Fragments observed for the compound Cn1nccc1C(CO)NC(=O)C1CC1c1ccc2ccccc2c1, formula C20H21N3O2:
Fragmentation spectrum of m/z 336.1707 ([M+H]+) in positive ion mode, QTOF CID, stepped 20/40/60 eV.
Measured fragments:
<pre>
• 83.061=3
• 95.061=8
• 96.069=4
• 124.088=11
• 125.073=12
• 141.071=3
• 151.056=9
• 152.063=31
• 165.071=25
• 167.087=64
• 176.065=19
• 177.071=54
• 194.074=7
• 195.081=50
• 318.160=100
• 336.171=51
</pre>
Ion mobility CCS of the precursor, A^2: 193.5
